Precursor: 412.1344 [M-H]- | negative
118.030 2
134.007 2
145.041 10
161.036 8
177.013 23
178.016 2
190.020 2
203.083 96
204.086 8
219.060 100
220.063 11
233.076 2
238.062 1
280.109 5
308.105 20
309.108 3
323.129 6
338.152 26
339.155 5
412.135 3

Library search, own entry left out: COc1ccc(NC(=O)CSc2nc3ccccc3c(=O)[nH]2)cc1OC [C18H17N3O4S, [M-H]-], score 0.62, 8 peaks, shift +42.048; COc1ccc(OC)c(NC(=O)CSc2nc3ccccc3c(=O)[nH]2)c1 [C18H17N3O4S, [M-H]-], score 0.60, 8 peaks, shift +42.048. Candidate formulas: C18H24FN3O5S (-1.0 ppm), C15H22F3N3O7 (+1.7 ppm), C21H23N3O4S (+1.8 ppm), C14H24FN3O10 (-7.0 ppm), C24H25ClFNS (+8.8 ppm); 160 CHNOPSFCl formulas within 10 ppm. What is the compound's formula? C21H23N3O4S. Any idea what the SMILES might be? CCCn1c(SCC(=O)Nc2ccc(OC)c(OC)c2)nc2ccccc2c1=O. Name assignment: N-(3,4-dimethoxyphenyl)-2-[(4-oxo-3-propyl-3,4-dihydroquinazolin-2-yl)sulfanyl]acetamide. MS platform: Bruker timsTOF Pro 2. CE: 20/40/60 eV combined. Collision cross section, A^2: 209.2.
